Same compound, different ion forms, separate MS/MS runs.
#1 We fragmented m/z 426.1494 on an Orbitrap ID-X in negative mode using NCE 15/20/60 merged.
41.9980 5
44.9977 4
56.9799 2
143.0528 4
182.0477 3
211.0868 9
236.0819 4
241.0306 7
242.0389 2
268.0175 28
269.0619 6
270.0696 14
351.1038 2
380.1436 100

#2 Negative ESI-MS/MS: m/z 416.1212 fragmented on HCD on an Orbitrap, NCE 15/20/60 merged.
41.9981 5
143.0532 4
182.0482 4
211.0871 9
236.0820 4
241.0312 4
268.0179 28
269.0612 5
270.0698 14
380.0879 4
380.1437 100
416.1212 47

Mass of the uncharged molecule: 381.1512 from 426.1494 as [M+HCOO]-; 381.1518 from 416.1212 as [M+Cl]-.
Question: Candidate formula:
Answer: C21H23N3O2S
Question: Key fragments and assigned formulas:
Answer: from the [M+HCOO]- precursor, 380.1436 C21H22N3O2S-; 270.0696 C14H12N3OS-; 268.0175 C13H6N3O2S-; 211.0868 C13H11N2O-; 41.9980 CNO-
Question: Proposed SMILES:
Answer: CCN1C(=O)c2cccnc2Sc2cc(NC(=O)C3CCCCC3)ccc21
Question: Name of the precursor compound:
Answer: N-(6-ETHYL-5-OXO-5,6-DIHYDROPYRIDO[2,3-B][1,5]BENZOTHIAZEPIN-9-YL)CYCLOHEXANECARBOXAMIDE
